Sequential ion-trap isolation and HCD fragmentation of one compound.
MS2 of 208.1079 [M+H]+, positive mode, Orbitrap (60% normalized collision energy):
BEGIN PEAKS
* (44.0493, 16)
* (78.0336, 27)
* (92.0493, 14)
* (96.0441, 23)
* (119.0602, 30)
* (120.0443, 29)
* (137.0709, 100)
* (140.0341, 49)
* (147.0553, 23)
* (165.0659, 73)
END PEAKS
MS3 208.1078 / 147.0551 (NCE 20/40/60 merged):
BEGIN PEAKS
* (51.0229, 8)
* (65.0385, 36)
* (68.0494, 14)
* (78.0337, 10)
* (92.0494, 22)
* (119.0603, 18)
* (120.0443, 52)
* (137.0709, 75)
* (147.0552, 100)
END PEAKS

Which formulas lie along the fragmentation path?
C10H14N3O2+, minus C2H7NO gives C8H7N2O+
1. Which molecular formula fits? C10H13N3O2
2. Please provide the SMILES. O=C(O)c1ccc(N2CCNCC2)nc1
